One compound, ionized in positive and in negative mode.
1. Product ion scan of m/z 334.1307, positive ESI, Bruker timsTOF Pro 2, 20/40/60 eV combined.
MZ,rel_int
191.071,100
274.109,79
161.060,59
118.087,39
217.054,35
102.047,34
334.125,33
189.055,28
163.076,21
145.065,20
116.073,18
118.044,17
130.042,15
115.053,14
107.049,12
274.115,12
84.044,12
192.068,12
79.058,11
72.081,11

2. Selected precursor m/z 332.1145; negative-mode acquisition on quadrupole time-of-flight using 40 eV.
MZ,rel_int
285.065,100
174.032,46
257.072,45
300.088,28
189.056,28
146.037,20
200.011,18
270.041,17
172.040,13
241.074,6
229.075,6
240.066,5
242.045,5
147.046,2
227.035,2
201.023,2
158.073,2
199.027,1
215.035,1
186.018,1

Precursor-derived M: 333.1234 from 334.1307 as [M+H]+; 333.1218 from 332.1145 as [M-H]-.
Formula	C17H19NO6
Fragments	from the [M-H]- precursor, 300.088 C16H14NO5-, 285.065 C15H11NO5-, 257.072 C14H11NO4-, 189.056 C11H9O3-, 174.032 C10H6O3-
Smiles	COC(=O)C(C)(C)NC(=O)Cc1cc(=O)oc2cc(OC)ccc12
